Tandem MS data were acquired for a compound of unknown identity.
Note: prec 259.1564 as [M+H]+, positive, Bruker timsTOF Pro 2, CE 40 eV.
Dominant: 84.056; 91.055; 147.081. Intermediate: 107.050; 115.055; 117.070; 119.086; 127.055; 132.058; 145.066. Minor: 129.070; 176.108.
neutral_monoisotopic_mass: 258.1481. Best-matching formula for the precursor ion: C14H19N4O+. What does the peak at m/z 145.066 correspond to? C10H9O+. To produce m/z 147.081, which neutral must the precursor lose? C4H8N4. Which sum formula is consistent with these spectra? C14H18N4O. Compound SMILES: Cn1nncc1CNCC1CCOc2ccccc21. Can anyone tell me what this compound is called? [(3,4-dihydro-2H-1-benzopyran-4-yl)methyl][(1-methyl-1H-1,2,3-triazol-5-yl)methyl]amine.
